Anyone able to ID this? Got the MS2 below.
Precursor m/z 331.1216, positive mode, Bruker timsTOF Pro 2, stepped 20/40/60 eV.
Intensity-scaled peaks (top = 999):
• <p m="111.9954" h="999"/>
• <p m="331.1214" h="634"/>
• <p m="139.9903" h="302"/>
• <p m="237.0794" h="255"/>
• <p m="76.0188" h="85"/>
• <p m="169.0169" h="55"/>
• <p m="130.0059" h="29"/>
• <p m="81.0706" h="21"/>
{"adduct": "[M+H]+", "formula": "C18H19ClN2O2", "groups": "amide; benzene ring; pyridine; piperidine; aryl chloride", "smiles": "c1nc(C(=O)N2CCC(COc3ccccc3)CC2)ccc1Cl", "name": "5-chloro-2-[4-(phenoxymethyl)piperidine-1-carbonyl]pyridine"}
